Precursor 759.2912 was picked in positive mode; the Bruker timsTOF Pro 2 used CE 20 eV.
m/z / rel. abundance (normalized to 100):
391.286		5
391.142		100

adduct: [2M+Na]+
formula: C16H24N4O4S
